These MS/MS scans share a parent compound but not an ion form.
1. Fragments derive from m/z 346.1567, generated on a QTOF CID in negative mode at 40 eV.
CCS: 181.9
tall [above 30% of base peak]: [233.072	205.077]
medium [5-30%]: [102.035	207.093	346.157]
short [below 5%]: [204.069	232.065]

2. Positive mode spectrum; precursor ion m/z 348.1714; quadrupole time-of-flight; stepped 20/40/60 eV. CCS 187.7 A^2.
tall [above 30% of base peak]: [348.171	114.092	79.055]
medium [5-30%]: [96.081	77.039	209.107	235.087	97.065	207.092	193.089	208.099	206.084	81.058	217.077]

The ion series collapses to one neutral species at 347.1640 from 346.1567 as [M-H]-, 347.1641 from 348.1714 as [M+H]+.
- Which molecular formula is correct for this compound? C21H21N3O2
- MS2 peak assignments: from the [M+H]+ precursor, 209.107 C14H13N2+, 114.092 C6H12NO+, 96.081 C6H10N+, 79.055 C6H7+, 77.039 C6H5+
- 2D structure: O=C(Nc1c(-c2ccccc2)[nH]c2ccccc12)N1CC2C(CO)C2C1
